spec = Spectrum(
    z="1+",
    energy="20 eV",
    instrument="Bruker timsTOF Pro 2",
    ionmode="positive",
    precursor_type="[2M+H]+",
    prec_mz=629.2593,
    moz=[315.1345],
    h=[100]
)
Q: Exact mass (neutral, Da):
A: 314.1267
Q: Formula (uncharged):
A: C17H18N2O4
